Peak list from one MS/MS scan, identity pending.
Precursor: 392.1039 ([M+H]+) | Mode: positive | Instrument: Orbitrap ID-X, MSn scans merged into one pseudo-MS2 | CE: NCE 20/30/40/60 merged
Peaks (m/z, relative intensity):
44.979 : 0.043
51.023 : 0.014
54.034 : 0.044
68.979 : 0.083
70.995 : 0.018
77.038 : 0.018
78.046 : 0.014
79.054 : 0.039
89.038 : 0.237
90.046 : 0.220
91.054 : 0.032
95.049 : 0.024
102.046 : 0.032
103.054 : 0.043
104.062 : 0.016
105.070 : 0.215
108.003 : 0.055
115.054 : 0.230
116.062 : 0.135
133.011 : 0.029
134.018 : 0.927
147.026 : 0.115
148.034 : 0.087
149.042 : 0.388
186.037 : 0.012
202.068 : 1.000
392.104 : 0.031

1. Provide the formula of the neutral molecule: C19H16F3N3OS
2. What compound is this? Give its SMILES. Cc1sc(CCNC(=O)c2ccc(C(F)(F)F)nc2)nc1-c1ccccc1
